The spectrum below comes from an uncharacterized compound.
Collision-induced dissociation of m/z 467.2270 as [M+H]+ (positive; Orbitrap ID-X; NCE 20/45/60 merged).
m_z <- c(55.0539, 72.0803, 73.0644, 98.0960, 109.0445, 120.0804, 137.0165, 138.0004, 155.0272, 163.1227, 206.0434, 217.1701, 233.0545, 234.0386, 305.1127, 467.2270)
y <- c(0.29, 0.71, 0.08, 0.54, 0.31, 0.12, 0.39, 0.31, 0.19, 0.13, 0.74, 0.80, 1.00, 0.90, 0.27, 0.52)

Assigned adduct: [M+H]+. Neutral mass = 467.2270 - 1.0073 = 466.2197 Da.
98 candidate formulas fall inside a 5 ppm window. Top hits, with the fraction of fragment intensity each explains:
C18H27FN10O4 -0.8 ppm, 83%
C26H31FN4OS -1.2 ppm, 100%
C20H30F4N4O4 -1.3 ppm, 87%
C21H26N10O3 +1.7 ppm, 82%
Since C26H31FN4OS explains more fragment intensity than any rival, it was chosen (-1.2 ppm, RDBE 13).
How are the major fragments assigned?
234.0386 C12H9FNOS+, loss of C14H23N3
233.0545 C12H10FN2S+, loss of C14H22N2O
217.1701 C14H21N2+, loss of C12H11FN2OS
206.0434 C11H9FNS+, loss of C15H23N3O
138.0004 C6H4NOS+, loss of C20H28FN3
137.0165 C6H5N2S+, loss of C20H27FN2O
109.0445 C7H6F+, loss of C19H26N4OS; fluorobenzyl
98.0960 C6H12N+, loss of C20H20FN3OS
72.0803 C4H10N+, loss of C22H22FN3OS
For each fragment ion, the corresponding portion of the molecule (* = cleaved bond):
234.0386 *C(=O)Cc1csc(Cc2ccc(F)cc2)n1
217.1701 *CCCCN1CCN(c2ccccc2)CC1
206.0434 *Cc1csc(Cc2ccc(F)cc2)n1
138.0004 *Cc1nc(CC(*)=O)cs1
Taken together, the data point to O=C(Cc1csc(Cc2ccc(F)cc2)n1)NCCCCN1CCN(c2ccccc2)CC1 (C26H31FN4OS).
